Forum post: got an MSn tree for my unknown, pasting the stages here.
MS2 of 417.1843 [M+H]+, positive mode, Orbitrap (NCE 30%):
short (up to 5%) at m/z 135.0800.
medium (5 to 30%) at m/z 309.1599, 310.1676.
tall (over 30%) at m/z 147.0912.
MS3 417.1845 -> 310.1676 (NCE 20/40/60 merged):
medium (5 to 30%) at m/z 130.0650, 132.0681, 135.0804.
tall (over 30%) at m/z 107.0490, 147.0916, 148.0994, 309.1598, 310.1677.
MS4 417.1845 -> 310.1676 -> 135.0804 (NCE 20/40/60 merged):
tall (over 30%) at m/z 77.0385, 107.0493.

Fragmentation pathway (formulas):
C22H29N2O4S+ -(C3H7O2S)-> C19H22N2O2+ -(C10H11N2O)-> C9H11O+
Candidate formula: C22H28N2O4S. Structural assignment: CCCS(=O)(=O)N1CCCc2cc(NC(=O)Cc3ccc(OCC)cc3)ccc21.
